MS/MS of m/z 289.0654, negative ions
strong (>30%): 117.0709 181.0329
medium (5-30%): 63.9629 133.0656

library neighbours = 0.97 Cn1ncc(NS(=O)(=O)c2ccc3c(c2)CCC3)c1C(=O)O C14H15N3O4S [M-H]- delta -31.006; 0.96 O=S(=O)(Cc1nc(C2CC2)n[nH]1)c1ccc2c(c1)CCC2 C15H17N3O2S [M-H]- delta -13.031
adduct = [M-H]-
neutral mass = 290.0725
candidate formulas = C14H14N2O3S (+0.6 ppm), C10H18F3O2PS (+3.3 ppm), C9H9F3N6O2 (-4.2 ppm); 57 CHNOPSFCl formulas within 10 ppm
formula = C14H14N2O3S
fragments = 181.0329 C9H9O2S-; 117.0709 C9H9-; 63.9629 O2S-
smiles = O=S(=O)(Nc1cccnc1O)c1ccc2c(c1)CCC2
name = N-(2-hydroxypyridin-3-yl)-2,3-dihydro-1H-indene-5-sulfonamide
instrument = Bruker timsTOF Pro 2
collision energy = 40 eV
ccs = 166.2
